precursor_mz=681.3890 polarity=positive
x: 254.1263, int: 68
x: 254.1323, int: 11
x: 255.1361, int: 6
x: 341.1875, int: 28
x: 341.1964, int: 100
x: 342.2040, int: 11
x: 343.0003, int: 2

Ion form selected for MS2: [2M+H]+
Assigned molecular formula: C19H24N4O2
Top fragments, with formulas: 341.1964 C19H25N4O2+
What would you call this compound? N-{4-[(morpholin-4-yl)methyl]phenyl}-4,5,6,7-tetrahydro-2H-indazole-3-carboxamide
Which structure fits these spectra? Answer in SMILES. O=C(Nc1ccc(CN2CCOCC2)cc1)c1[nH]nc2c1CCCC2
Instrument: Bruker timsTOF Pro 2
Energy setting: 20 eV
CCS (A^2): 269.9
